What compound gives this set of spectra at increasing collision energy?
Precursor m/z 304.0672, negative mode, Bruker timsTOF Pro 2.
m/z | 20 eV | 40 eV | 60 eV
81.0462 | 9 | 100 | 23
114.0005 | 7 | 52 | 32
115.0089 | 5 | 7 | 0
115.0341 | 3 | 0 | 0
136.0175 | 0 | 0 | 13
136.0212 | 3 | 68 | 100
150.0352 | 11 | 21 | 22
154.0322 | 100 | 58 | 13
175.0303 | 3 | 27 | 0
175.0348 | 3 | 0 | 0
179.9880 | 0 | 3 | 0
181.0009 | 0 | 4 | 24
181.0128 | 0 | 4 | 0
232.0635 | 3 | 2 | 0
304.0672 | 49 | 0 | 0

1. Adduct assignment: [M-H]-
2. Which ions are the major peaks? 136.0212 C7H3FNO-
3. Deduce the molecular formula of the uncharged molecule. C13H12FN5OS
4. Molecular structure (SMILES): Nc1nnc(SCc2nc3cc(F)ccc3o2)n1C1CC1
